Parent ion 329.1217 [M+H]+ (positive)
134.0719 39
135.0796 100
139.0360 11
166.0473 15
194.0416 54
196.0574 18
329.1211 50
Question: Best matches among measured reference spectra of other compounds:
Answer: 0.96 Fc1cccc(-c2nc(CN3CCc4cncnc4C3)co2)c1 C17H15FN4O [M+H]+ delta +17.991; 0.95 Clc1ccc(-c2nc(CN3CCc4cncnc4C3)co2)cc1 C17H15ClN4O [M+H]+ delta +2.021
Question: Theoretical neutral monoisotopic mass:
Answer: 328.1136
Question: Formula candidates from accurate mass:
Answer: C17H14F2N4O (+2.6 ppm), C10H25N4O2PS2 (-3.8 ppm), C9H18F2N6O3S (+4.6 ppm), C16H24O3S2 (-6.9 ppm), C12H17FN6O2S (+8.1 ppm); 59 CHNOPSFCl formulas within 10 ppm
Question: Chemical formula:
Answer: C17H14F2N4O
Question: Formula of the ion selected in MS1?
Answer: C17H15F2N4O+
Question: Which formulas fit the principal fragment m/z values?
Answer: 196.0574 C10H8F2NO+; 194.0416 C10H6F2NO+; 166.0473 C9H6F2N+
Question: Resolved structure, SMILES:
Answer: c12ncncc1CCN(Cc1coc(-c3ccc(F)c(F)c3)n1)C2
Question: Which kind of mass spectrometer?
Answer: Bruker timsTOF Pro 2
Question: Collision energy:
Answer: 20 eV
Question: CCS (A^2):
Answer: 177.9
